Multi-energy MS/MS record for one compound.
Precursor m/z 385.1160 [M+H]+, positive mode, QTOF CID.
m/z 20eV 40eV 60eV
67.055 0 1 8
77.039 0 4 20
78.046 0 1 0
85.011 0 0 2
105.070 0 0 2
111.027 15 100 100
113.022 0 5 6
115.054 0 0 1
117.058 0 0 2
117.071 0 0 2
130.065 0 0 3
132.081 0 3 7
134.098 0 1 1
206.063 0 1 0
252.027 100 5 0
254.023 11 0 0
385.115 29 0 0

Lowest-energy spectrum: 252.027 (C10H10N3OS2+) on top. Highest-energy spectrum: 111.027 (C6H7S+) on top.
- Interpreted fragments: 252.027 C10H10N3OS2+; 111.027 C6H7S+; 77.039 C6H5+
- What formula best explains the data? C19H20N4OS2
- Structure, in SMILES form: O=C(CSc1nncn1CCc1cccs1)N1CCc2ccccc2C1
